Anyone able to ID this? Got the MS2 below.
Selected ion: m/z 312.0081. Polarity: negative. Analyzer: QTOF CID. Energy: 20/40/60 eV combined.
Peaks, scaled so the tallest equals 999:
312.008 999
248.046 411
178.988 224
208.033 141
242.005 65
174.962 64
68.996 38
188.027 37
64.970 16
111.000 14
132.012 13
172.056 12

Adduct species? [M-H]-
Exact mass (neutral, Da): 313.0151
The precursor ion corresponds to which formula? C11H10ClF3NO2S-
Which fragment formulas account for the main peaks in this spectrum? 242.005 C10H9ClNO2S-, 178.988 C7H3ClF3-, 174.962 C6H4ClO2S-, 68.996 CF3-
Formula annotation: C11H11ClF3NO2S
Top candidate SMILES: C1CC1CNS(=O)(=O)c1ccc(Cl)cc1C(F)(F)F
Identity: 4-chloro-N-(cyclopropylmethyl)-2-(trifluoromethyl)benzene-1-sulfonamide
